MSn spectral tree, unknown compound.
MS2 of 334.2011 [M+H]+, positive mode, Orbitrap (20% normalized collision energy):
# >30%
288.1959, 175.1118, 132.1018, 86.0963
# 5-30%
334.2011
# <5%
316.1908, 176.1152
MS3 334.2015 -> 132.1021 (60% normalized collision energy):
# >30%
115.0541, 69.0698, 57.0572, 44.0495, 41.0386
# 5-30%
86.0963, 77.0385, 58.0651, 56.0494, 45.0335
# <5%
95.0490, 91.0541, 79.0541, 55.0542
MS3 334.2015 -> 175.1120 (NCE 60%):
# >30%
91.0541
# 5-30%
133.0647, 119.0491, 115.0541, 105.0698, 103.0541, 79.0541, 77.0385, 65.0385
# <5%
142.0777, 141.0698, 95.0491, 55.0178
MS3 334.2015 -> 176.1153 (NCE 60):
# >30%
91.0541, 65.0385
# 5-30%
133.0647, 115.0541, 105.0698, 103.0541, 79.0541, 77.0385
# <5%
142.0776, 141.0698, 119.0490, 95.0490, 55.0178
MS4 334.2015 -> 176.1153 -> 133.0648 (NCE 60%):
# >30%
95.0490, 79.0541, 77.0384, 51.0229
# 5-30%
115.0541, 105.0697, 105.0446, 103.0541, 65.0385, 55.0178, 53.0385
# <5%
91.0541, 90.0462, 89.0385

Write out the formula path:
C19H28NO4+ -(C13H14O2)-> C6H14NO2+
C19H28NO4+ -(C7H13NO3)-> C12H15O+
Question: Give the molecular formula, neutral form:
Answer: C19H27NO4
Question: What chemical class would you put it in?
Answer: Organic acids and derivatives > Carboxylic acids and derivatives
Question: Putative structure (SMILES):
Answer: CCC(C)C(NC(=O)Cc1ccc2c(c1)CCC(C)(C)O2)C(=O)O
